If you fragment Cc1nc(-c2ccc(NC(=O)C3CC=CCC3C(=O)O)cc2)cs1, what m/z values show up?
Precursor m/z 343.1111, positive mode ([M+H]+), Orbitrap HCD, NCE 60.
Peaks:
189.048:100[C10H9N2S+] 79.054:28[C6H7+] 81.070:18[C6H9+] 191.064:15[C10H11N2S+] 271.054:12[C14H11N2O2S+] 243.059:12[C13H11N2OS+] 150.037:9 148.021:7 217.043:3[C11H9N2OS+] 117.057:3[C8H7N+] 107.049:3[C7H7O+] 202.032:3[C11H8NOS+] 97.064:3[C6H9O+] 174.037:3[C10H8NS+] 106.065:2[C7H8N+]
